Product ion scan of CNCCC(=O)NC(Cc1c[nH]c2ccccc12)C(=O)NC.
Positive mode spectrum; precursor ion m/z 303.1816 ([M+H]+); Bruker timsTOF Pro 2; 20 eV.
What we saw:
mz,intensity,formula
201.1025,100,C12H13N2O+
229.0975,83,C13H13N2O2+
303.1820,24,C16H23N4O2+
218.1289,15,C12H16N3O+
187.0867,12,C11H11N2O+
159.0918,10,C10H11N2+
144.0809,5,C10H10N+
132.0809,3,C9H10N+
CCS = 167.9
